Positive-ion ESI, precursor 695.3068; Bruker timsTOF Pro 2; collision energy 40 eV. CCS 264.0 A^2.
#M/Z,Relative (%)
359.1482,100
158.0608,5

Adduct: [2M+Na]+
Neutral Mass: 336.1586
Formula: C19H20N4O2
Smiles: Cn1ccc2c(C(=O)N3CCCC3c3noc(C4CC4)n3)cccc21
Name: 4-[2-(5-cyclopropyl-1,2,4-oxadiazol-3-yl)pyrrolidine-1-carbonyl]-1-methyl-1H-indole
